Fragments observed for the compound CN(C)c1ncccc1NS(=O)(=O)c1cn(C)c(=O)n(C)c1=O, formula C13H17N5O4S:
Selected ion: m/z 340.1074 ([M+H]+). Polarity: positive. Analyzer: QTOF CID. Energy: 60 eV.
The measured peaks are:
pic 80.050 intensité 0.13 = C5H6N+
pic 81.057 intensité 0.08
pic 93.044 intensité 0.06 = C5H5N2+
pic 94.053 intensité 0.07 = C5H6N2+
pic 95.061 intensité 0.03 = C5H7N2+
pic 107.061 intensité 0.12 = C6H7N2+
pic 108.069 intensité 1.00 = C6H8N2+
pic 120.057 intensité 0.03 = C6H6N3+
pic 122.072 intensité 0.10 = C6H8N3+
CCS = 169.3
